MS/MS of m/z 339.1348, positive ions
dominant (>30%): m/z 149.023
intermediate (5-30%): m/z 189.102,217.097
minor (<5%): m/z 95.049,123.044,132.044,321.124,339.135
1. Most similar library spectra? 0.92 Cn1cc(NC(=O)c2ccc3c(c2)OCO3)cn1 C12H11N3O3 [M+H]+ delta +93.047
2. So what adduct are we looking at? [M+H]+
3. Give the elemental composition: C19H18N2O4
4. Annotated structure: Cc1cc(NC(=O)c2ccc3c(c2)OCO3)ccc1N1CCCC1=O
5. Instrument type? Orbitrap ID-X
6. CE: NCE 45%
